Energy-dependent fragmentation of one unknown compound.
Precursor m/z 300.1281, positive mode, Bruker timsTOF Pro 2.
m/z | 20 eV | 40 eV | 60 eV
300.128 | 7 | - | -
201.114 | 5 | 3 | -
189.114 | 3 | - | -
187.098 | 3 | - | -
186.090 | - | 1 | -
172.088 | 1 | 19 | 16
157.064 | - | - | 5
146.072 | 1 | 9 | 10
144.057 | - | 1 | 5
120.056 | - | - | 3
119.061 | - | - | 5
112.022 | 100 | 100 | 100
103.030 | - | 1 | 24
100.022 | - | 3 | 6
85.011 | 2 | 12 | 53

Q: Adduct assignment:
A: [M+H]+
Q: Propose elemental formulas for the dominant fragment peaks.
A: 172.088 C10H10N3+, 112.022 C5H6NS+, 103.030 C6H3N2+
Q: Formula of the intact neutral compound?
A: C15H17N5S
Q: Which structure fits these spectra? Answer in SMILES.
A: Cc1ncsc1CN1CCN(c2ccc(C#N)cn2)CC1
